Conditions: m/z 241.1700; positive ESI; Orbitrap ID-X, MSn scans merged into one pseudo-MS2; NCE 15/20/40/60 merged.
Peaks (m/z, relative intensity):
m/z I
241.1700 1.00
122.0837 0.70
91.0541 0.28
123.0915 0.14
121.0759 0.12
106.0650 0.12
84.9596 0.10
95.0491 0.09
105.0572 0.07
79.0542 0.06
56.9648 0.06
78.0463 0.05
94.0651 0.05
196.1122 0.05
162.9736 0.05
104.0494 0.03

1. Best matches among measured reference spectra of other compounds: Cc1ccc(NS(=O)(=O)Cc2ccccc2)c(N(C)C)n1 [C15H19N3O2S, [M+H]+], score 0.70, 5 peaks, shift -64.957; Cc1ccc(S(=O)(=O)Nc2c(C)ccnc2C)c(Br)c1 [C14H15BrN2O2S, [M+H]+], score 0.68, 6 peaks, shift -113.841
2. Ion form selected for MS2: [M+H]+
3. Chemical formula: C16H20N2
4. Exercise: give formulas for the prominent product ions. 123.0915 C7H11N2+, 122.0837 C7H10N2+, 121.0759 C7H9N2+, 106.0650 C7H8N+, 91.0541 C7H7+
5. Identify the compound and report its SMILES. Cc1ccc(NCCCc2ccccc2)c(N)c1
6. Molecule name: JSH-23
